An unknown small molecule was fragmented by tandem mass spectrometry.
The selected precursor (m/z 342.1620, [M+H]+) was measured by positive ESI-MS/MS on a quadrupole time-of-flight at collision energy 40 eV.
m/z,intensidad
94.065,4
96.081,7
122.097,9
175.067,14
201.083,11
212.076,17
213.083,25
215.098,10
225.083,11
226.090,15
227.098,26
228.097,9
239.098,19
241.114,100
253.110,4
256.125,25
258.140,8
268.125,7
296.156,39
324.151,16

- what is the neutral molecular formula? C19H20FN3O2
- What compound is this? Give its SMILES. C=CC(O)C(=O)N1CCC(c2nccc(-c3ccc(F)cc3)n2)CC1
